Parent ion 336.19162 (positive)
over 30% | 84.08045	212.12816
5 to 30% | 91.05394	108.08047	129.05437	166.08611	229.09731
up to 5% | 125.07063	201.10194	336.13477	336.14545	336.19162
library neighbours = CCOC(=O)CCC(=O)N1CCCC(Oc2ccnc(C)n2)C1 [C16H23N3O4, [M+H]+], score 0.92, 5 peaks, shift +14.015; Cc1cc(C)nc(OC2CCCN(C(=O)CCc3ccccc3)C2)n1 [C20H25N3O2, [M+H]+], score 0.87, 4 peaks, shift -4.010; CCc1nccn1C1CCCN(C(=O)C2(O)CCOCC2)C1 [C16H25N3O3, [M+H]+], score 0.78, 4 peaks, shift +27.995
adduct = [M+H]+
neutral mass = 335.1845
candidate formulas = C17H25N3O4 (-0.5 ppm), C17H31ClFNS (-1.9 ppm), C11H26N7O3P (+2.6 ppm), C17H28ClF2NO (+4.8 ppm); 14 CHNOPSFCl formulas within 5 ppm
formula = C17H25N3O4
fragments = 212.12816 C11H18NO3+, 166.08611 C9H12NO2+, 129.05437 C6H9O3+, 108.08047 C7H10N+, 84.08045 C5H10N+
diagnostic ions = 84.08045 = tetrahydropyridinium (piperidine type)
smiles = C(=O)(CCC(=O)N1CCCC(Oc2nc(C)cc(C)n2)C1)OCC
instrument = Orbitrap ID-X
collision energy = NCE 20%
